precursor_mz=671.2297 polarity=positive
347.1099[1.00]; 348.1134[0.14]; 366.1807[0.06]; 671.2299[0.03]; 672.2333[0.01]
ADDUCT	[2M+Na]+
FORMULA	C15H15F3N4O
INSTRUMENT	Bruker timsTOF Pro 2
COLLISION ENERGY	20 eV
CCS	257.4
